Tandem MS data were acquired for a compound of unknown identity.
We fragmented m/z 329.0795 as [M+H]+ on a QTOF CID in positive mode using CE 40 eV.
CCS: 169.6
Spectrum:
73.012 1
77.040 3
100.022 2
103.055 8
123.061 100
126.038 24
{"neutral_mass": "328.0715", "precursor_ion": "C14H18FN2O2S2+", "fragments": "123.061 C8H8F+", "formula": "C14H17FN2O2S2", "rdbe": "7", "groups": "sulfonamide; benzene ring; thiazole; aryl fluoride", "smiles": "c1(CS(=O)(=O)NC(C)c2nc(C)cs2)ccc(C)cc1F", "name": "1-(2-fluoro-4-methylphenyl)-N-[1-(4-methyl-1,3-thiazol-2-yl)ethyl]methanesulfonamide"}
